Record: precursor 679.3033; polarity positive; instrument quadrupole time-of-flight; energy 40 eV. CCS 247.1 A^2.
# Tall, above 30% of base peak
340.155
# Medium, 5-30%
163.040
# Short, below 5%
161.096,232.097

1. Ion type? [2M+H]+
2. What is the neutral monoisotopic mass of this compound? 339.1471
3. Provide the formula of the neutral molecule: C20H21NO4
4. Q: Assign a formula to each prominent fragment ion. 340.155 C20H22NO4+, 163.040 C9H7O3+, 161.096 C11H13O+
5. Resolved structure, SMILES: C1CCN(C(=O)c2cccc(CC(=O)O)c2)C1c1cccc(OC)c1
